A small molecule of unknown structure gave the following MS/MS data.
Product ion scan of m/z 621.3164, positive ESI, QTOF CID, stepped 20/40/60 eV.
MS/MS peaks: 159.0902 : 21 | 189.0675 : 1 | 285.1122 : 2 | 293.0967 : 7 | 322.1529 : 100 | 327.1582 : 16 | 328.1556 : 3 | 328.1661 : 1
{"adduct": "[2M+Na]+", "neutral_mass": "299.1634", "precursor_ion": "C34H42N6NaO4+", "formula": "C17H21N3O2", "groups": "urea; pyridine; furan", "smiles": "Cc1ccc(CN(C)C(=O)NC2CCCc3occc32)nc1"}
